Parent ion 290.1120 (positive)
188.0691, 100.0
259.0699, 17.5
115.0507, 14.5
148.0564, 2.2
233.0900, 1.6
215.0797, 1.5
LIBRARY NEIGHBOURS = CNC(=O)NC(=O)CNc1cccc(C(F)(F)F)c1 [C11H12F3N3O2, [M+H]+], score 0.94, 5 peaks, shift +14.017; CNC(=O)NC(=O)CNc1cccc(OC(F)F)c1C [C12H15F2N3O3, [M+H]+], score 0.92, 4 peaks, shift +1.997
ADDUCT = [M+H]+
CANDIDATE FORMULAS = C9H15F4N3O3 (-0.8 ppm), C12H14F3N3O2 (+3.2 ppm), C17H17ClFN (+4.7 ppm); 29 CHNOPSFCl formulas within 10 ppm
FORMULA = C12H14F3N3O2
FRAGMENTS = 259.0699 C11H10F3N2O2+, 188.0691 C9H9F3N+, 115.0507 C4H7N2O2+
SMILES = O=C(CNc1ccccc1CC(F)(F)F)NC(=O)NC
INSTRUMENT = Bruker timsTOF Pro 2
COLLISION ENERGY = 20 eV
CCS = 161.8
